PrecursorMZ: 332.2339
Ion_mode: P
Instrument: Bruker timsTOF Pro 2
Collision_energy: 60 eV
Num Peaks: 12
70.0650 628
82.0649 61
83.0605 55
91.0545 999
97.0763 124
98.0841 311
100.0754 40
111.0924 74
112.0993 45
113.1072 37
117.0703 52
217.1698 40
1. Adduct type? [M+H]+
2. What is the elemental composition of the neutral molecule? C19H29N3O2
3. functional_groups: amide, tertiary amine, benzene ring, piperazine, morpholine
4. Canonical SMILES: O=C(CN1CCN(CCCc2ccccc2)CC1)N1CCOCC1
